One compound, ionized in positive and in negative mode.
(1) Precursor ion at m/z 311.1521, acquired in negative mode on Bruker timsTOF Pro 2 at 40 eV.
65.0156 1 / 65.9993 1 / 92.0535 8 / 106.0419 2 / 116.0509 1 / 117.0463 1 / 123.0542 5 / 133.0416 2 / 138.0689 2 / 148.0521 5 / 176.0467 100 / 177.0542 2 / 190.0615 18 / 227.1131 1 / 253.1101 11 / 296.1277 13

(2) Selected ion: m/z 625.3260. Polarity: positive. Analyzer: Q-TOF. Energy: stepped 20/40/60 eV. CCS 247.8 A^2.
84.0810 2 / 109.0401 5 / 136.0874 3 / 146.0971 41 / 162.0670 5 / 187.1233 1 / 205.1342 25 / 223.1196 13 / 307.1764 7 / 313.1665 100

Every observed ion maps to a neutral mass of 312.1594 from 311.1521 as [M-H]-; 312.1594 from 625.3260 as [2M+H]+.
From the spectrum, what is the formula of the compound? C17H20N4O2
Which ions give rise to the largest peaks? from the [2M+H]+ precursor, 313.1665 C17H21N4O2+, 223.1196 C10H15N4O2+, 205.1342 C12H17N2O+, 162.0670 C8H8N3O+, 146.0971 C10H12N+
Top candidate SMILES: Cc1cc(C(=O)N(C)C2CCCN(c3ccccc3)C2=O)[nH]n1
Compound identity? N,3-dimethyl-N-(2-oxo-1-phenylpiperidin-3-yl)-1H-pyrazole-5-carboxamide
